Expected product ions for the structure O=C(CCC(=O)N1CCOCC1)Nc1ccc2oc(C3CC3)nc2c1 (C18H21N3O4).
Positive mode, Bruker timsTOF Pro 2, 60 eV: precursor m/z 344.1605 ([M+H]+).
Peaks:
70.0303	144	C3H4NO+
88.0767	184	C4H10NO+
108.0454	337	C6H6NO+
114.0558	735	C5H8NO2+
114.0922	132	C6H12NO+
142.0870	999	C7H12NO2+
170.0818	492	C8H12NO3+
173.0718	306	C10H9N2O+
Collision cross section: 191.9
